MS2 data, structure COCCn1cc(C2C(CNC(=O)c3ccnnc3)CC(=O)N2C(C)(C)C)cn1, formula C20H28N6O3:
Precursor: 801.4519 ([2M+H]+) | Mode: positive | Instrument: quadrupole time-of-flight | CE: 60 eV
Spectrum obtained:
m/z 210.129, RelativeIntensity 0.05; m/z 222.124, RelativeIntensity 1.00; m/z 223.120, RelativeIntensity 0.06; m/z 223.133, RelativeIntensity 0.10; m/z 278.186, RelativeIntensity 0.15; m/z 278.191, RelativeIntensity 0.05
